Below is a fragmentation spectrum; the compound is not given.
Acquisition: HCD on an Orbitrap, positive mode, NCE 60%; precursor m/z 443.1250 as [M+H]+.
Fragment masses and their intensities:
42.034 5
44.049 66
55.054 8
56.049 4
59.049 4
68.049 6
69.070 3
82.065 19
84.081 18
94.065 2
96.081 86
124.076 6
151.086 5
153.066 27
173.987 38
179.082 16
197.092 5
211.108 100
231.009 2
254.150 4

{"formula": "C19H24Cl2N4O4", "smiles": "COCCN1C(=O)CN(C2CCN(CC(=O)Nc3ccc(Cl)c(Cl)c3)CC2)C1=O"}
